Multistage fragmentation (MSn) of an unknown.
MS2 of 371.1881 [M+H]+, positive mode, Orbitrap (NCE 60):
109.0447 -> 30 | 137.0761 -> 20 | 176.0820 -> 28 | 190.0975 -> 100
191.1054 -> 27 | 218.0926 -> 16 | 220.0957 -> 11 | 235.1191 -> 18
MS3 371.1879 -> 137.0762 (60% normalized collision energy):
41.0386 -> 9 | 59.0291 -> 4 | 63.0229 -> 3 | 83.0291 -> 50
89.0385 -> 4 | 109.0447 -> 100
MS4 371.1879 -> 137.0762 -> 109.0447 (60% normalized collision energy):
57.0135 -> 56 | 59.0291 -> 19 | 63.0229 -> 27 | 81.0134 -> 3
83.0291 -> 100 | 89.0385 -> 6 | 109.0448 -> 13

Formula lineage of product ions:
C20H24FN4O2+ -(C11H14N4O2)-> C9H10F+ -(C2H4)-> C7H6F+
FORMULA	C20H23FN4O2
SMILES	Cc1nc2c(c(C)c1CC(=O)NC(C)(C)c1ccc(F)cc1)c(=O)[nH]n2C
